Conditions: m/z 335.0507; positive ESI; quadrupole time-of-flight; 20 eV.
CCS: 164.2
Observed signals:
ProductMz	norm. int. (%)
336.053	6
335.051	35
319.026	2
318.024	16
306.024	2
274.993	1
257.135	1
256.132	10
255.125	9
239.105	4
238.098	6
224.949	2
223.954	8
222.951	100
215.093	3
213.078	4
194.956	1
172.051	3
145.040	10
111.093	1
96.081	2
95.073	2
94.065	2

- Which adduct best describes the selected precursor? [M+H]+
- Neutral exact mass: 334.0429
- Chemical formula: C14H15BrN4O
- Functional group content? amide, primary amine, pyridine, pyrrolidine, pyrazole, aryl bromide
- Molecular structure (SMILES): NC12CCC1CN(C(=O)c1cccn3ncc(Br)c13)C2
